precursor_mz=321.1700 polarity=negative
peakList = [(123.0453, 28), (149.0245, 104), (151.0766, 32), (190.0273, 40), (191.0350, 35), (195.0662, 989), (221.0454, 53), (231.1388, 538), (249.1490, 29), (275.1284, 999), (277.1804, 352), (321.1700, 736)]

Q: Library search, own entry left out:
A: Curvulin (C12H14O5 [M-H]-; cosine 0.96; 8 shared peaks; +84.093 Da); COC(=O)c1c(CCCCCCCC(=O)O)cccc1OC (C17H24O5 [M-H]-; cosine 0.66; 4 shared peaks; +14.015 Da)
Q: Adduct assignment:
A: [M-H]-
Q: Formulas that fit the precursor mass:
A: C12H27N4O4P (+0.9 ppm), C18H26O5 (-2.3 ppm), C14H22F4N4 (-2.4 ppm); 9 CHNOPSFCl formulas within 5 ppm
Q: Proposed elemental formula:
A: C18H26O5
Q: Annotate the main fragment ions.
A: 277.1804 C17H25O3-; 275.1284 C16H19O4-; 231.1388 C15H19O2-; 195.0662 C10H11O4-; 149.0245 C8H5O3-
Q: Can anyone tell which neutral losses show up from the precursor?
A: CO2 (carbon dioxide) to 277.1804; C2H6O (ethanol) to 275.1284
Q: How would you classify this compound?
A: Organic oxygen compounds > Organooxygen compounds > Carbonyl compounds
Q: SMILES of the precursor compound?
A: CCCCCCCC(=O)c1c(O)cc(O)cc1CC(=O)OCC
Q: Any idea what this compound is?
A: Cytosporone b
Q: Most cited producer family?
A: Diaporthaceae
Q: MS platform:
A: Orbitrap ID-X
Q: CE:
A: NCE 30%
